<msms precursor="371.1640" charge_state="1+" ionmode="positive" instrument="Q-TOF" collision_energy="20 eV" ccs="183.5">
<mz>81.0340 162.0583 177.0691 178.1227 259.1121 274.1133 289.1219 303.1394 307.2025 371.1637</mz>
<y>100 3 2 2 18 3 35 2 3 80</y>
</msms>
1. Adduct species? [M+H]+
2. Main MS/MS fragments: 289.1219 C12H21N2O4S+, 274.1133 C12H20NO4S+, 259.1121 C11H19N2O3S+, 162.0583 C6H12NO2S+, 81.0340 C5H5O+
3. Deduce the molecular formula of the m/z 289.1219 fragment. C12H21N2O4S+
4. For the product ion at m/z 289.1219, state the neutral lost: C5H6O
5. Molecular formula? C17H26N2O5S
6. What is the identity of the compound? N-[(furan-2-yl)methyl]-1-[1-(oxane-4-carbonyl)piperidin-3-yl]methanesulfonamide
7. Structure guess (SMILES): O=C(C1CCOCC1)N1CCCC(CS(=O)(=O)NCc2ccco2)C1
